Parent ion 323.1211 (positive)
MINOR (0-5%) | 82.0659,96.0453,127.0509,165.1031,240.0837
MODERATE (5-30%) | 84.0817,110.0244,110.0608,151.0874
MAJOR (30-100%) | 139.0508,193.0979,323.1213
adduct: [M+H]+
formula: C16H16F2N2O3
precursor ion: C16H17F2N2O3+
smiles: Cc1cc(C(=O)N2CCC(Oc3ccc(F)cc3F)CC2)no1
name: 4-(2,4-difluorophenoxy)-1-(5-methyl-1,2-oxazole-3-carbonyl)piperidine
instrument: Bruker timsTOF Pro 2
collision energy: 20 eV
ccs: 173.2
